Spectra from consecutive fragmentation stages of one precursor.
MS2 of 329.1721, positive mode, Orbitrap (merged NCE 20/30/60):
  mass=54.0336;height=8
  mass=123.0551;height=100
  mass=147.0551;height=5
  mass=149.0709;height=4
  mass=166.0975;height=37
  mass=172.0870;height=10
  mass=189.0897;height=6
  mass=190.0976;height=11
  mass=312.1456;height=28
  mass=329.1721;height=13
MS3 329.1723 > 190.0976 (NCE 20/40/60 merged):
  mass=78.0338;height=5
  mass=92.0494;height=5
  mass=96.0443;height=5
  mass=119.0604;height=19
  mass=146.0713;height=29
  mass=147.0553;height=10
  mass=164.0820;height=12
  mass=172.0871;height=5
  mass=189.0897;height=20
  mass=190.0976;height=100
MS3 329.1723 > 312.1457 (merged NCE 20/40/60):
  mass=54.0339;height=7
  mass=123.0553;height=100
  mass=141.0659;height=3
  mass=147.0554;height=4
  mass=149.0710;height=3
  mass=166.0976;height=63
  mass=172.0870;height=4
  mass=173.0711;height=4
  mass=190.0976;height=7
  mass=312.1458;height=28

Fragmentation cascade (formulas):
C16H21N6O2+ -(C6H9N3O)-> C10H12N3O+
C16H21N6O2+ -(H3N)-> C16H18N5O2+
{"adduct": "[M+H]+", "formula": "C16H20N6O2", "smiles": "Cc1cc(C(=O)N2CCN(c3ncccc3C(N)=O)CC2)n(C)n1"}
